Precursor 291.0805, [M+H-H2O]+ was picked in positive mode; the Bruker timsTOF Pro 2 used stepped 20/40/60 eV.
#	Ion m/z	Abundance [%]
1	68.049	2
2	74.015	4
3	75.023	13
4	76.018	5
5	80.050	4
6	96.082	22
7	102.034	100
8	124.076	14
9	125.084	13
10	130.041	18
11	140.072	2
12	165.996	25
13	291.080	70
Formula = C14H16N2O4S
Smiles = N#Cc1ccccc1S(=O)(=O)N1CCCC1CCC(=O)O
